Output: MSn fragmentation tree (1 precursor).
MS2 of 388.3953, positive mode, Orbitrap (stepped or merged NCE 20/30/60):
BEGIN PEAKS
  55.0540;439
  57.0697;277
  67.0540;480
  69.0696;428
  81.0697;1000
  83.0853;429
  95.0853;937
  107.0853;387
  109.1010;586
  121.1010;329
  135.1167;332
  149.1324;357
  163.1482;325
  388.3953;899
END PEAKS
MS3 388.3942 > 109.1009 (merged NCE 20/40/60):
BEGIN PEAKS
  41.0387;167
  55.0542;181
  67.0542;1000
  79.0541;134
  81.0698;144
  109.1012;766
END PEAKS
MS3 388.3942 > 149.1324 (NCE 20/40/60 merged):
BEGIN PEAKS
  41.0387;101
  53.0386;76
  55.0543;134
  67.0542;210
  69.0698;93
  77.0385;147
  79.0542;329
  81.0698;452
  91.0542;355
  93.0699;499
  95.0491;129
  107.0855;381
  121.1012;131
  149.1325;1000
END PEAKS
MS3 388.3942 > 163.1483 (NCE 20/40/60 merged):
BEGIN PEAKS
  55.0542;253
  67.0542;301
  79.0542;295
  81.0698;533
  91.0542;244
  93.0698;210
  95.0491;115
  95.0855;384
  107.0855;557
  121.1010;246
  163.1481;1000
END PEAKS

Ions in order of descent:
C27H50N+ -(C19H37N)-> C8H13+
C27H50N+ -(C16H33N)-> C11H17+
C27H50N+ -(C15H31N)-> C12H19+
Which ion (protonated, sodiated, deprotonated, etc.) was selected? [M+H]+. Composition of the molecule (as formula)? C27H49N. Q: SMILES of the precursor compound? C1CC2C(CCC3CC(N)CCC32C)C2CCC(C(C)CCCC(C)C)C12C.
